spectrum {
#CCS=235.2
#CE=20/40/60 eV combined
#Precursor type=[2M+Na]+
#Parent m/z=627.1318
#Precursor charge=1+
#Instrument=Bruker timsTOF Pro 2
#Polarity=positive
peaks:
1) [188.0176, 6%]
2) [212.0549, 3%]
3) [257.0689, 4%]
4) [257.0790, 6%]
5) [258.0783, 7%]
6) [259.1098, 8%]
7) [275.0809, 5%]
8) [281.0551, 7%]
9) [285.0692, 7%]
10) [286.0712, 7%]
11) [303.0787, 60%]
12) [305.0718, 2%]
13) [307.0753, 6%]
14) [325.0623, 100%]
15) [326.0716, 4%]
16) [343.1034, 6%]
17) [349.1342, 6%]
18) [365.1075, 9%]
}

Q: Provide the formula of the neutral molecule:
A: C15H14N2O3S
Q: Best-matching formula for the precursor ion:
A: C30H28N4NaO6S2+
Q: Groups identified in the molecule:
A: carboxylic acid; amide; pyridine; pyrrolidine; thiophene
Q: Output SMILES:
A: O=C(O)c1ccc(C(=O)N2CCCC2c2ccsc2)cn1
